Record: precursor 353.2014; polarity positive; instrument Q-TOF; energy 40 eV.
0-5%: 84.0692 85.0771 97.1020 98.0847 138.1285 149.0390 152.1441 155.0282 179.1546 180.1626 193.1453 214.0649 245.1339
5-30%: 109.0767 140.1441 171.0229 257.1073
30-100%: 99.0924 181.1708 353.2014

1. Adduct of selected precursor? [M+H]+
2. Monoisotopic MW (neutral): 352.1933
3. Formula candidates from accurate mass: C17H25F5N2 (+0.9 ppm), C17H28N4O2S (+2.3 ppm), C21H30ClFO (-7.9 ppm); 37 CHNOPSFCl formulas within 10 ppm
4. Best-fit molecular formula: C17H28N4O2S
5. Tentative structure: O=S(=O)(c1cnc2n1CCC2)N1CCN(CC2CCCCC2)CC1
